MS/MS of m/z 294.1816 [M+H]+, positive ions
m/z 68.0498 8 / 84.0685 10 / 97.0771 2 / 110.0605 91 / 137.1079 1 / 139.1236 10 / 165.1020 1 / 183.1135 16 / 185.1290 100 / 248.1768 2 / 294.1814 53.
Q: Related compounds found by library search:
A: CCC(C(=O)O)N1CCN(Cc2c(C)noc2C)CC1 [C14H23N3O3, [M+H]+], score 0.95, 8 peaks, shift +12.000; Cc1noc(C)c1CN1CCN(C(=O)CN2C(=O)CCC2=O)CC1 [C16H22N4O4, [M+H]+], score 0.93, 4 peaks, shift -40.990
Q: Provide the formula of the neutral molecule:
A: C15H23N3O3
Q: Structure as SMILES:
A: Cc1noc(C)c1CN1CCN(C(C(=O)O)C2CC2)CC1
Q: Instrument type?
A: Bruker timsTOF Pro 2
Q: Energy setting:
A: 20 eV
Q: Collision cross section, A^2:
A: 171.8
